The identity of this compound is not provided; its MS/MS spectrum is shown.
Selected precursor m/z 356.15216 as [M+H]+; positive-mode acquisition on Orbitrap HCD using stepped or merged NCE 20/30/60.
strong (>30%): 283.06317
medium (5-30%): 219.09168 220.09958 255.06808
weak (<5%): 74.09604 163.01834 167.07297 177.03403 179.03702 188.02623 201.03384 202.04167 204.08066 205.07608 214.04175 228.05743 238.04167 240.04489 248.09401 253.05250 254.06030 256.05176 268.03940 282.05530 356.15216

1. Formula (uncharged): C20H22ClN3O
2. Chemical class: Quinolines and derivatives / Aminoquinolines and derivatives
3. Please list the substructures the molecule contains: phenol, tertiary amine, aniline nitrogen, benzene ring, pyridine, aryl chloride
4. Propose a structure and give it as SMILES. c1cc(Nc2ccnc3cc(Cl)ccc23)cc(CN(CC)CC)c1O
5. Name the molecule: amodiaquine
